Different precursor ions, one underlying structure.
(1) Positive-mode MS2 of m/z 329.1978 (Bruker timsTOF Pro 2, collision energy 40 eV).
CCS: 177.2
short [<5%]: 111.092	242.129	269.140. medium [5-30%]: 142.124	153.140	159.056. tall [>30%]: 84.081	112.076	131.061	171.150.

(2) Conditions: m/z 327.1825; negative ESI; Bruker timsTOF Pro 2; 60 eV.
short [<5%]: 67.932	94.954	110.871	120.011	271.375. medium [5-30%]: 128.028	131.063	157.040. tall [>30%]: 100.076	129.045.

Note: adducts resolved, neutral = 328.1905 from 329.1978 as [M+H]+; 328.1898 from 327.1825 as [M-H]-.
1. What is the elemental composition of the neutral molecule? C18H24N4O2
2. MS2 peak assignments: from the [M-H]- precursor, 131.063 C8H7N2-; 100.076 C5H10NO-
3. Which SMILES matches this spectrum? C(=O)(Cc1ccc2cn[nH]c2c1)N1CCCC(C(=O)NCCC)C1
